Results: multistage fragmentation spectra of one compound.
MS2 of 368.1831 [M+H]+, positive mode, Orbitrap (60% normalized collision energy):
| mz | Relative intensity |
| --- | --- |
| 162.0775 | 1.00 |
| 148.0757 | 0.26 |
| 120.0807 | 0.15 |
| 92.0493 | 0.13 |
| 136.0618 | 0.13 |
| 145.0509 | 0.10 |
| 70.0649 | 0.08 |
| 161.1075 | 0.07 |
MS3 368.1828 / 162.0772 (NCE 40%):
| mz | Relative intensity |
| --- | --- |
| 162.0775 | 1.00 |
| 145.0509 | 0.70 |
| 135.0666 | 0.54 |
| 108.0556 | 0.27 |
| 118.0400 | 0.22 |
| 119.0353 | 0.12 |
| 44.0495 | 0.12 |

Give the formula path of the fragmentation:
C18H22N7O2+, minus C11H14N2O2 gives C7H8N5+
Which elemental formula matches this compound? C18H21N7O2
Proposed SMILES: CC(C(=O)N(C)C1CCOC1c1cccnc1)n1cnc2c(N)ncnc21
